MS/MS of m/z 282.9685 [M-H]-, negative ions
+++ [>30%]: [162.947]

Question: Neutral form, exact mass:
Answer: 283.9755
Question: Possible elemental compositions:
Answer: C11H6Cl2N2O3 (+0.8 ppm), C7H7ClF2N4S2 (-3.9 ppm), C5H8Cl2F2N2O5 (-7.2 ppm), C7H6F2N2O4S2 (+7.3 ppm); 51 CHNOPSFCl formulas within 10 ppm
Question: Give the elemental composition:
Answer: C11H6Cl2N2O3
Question: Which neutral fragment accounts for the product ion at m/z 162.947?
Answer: C7H4O2
Question: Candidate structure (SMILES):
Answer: O=C(O)c1ccccc1-n1ncc(Cl)c(Cl)c1=O
Question: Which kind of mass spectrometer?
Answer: Bruker timsTOF Pro 2
Question: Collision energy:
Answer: 40 eV
Question: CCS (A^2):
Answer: 157.3
